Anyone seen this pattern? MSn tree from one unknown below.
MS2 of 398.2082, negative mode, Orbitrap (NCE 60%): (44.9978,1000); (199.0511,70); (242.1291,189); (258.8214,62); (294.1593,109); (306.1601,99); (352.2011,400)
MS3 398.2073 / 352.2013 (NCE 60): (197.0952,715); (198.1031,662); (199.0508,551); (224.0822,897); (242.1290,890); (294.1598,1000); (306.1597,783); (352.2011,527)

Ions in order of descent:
C22H28N3O4-, minus CH2O2 gives C21H26N3O2-
Adduct	[M+HCOO]-
Formula	C21H27N3O2
Smiles	Cc1cc(N2CCOCC2)nc2ccc(NC(=O)C3CCCCC3)cc12
